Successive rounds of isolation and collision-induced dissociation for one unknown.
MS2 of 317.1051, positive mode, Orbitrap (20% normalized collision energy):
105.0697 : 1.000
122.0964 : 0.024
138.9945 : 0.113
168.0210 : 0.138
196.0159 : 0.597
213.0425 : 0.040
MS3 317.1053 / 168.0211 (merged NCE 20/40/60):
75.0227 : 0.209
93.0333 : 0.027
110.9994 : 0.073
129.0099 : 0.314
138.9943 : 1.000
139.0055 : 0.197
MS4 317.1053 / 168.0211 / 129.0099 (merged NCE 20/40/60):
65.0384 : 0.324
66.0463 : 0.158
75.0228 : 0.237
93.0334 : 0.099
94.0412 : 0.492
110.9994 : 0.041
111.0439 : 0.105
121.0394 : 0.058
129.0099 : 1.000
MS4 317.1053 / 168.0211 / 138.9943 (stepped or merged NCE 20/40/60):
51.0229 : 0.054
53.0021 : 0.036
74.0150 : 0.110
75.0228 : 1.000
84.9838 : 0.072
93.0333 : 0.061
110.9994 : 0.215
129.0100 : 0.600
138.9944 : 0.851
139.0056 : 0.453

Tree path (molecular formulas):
C17H18ClN2O2+, minus C9H11NO gives C8H7ClNO+, minus C2HN gives C6H6ClO+
C17H18ClN2O2+, minus C9H11NO gives C8H7ClNO+, minus CH3N gives C7H4ClO+
Adduct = [M+H]+
Formula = C17H17ClN2O2
Smiles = O=C(CNC(=O)c1cccc(Cl)c1)NC(C)c1ccccc1
